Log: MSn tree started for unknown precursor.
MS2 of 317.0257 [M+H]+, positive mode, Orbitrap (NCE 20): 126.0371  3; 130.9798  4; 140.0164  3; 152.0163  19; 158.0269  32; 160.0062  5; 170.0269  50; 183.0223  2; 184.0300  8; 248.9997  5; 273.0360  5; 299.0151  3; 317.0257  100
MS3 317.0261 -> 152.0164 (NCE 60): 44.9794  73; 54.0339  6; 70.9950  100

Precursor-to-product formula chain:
C11H13N2O5S2+ -(C4H7NO4S)-> C7H6NOS+
1. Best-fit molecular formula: C11H12N2O5S2
2. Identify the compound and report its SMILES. O=S(=O)(NCCc1nc(C)c(C(=O)O)s1)c1ccoc1
